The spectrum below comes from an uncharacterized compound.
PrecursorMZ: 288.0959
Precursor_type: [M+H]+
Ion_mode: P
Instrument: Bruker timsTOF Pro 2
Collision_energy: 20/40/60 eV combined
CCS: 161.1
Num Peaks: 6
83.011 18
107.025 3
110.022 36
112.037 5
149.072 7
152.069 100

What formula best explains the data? C12H12F3N3O2. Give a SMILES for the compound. FC(F)(F)CN(Cc1nc(-c2ccco2)no1)C1CC1.
